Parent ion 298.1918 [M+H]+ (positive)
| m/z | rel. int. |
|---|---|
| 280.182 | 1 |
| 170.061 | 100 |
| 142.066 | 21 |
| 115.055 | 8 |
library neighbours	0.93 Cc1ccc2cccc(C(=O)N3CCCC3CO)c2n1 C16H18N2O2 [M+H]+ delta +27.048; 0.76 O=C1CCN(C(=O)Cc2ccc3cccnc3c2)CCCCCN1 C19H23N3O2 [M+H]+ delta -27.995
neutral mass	297.1841
formula	C18H23N3O
fragments	170.061 C11H8NO+, 142.066 C10H8N+
groups	amide, secondary amine, benzene ring, pyridine, piperidine
smiles	CNCC1CCCN(C(=O)c2cccc3ccc(C)nc23)C1
instrument	Bruker timsTOF Pro 2
collision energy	40 eV
ccs	166.9
